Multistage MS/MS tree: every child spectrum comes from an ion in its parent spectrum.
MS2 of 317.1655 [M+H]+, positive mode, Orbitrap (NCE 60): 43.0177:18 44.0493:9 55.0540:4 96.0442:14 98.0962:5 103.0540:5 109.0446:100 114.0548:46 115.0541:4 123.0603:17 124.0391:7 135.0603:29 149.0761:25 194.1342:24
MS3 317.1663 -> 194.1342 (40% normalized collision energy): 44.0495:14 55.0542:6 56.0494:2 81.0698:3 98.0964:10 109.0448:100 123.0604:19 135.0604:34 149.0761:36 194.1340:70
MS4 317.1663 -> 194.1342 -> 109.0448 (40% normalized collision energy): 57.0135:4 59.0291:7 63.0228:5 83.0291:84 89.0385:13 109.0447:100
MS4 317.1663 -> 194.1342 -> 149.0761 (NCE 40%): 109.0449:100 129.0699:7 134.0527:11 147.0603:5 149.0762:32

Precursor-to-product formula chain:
C18H22FN2O2+ -(C6H5NO2)-> C12H17FN+ -(C5H11N)-> C7H6F+
C18H22FN2O2+ -(C6H5NO2)-> C12H17FN+ -(C2H7N)-> C10H10F+
1. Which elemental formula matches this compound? C18H21FN2O2
2. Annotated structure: Cc1cc(CC(=O)N2CCCC(c3ccc(F)cc3)CC2)no1
